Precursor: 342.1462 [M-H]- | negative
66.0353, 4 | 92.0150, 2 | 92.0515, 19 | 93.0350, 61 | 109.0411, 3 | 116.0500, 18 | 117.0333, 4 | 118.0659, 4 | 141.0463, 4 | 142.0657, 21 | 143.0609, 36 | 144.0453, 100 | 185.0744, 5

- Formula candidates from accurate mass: C18H21N3O4 (+0.8 ppm), C13H22ClN7O2 (+3.3 ppm), C12H22N7O3P (+3.8 ppm), C12H23F2N3O6 (-5.9 ppm), C12H26ClN3O6 (+7.2 ppm); 52 CHNOPSFCl formulas within 10 ppm
- Molecular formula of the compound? C18H21N3O4
- What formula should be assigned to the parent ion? C18H20N3O4-
- What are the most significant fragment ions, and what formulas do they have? 185.0744 C11H9N2O-; 142.0657 C10H8N-; 93.0350 C6H5O-
- Can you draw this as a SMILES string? COC1CCOCC1NC(=O)Nc1ccnc(Oc2ccccc2)c1
- Proposed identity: rac-3-[(3R,4R)-4-methoxyoxan-3-yl]-1-(2-phenoxypyridin-4-yl)urea
- Instrument: Bruker timsTOF Pro 2
- Which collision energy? 60 eV
- Collision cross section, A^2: 200.6
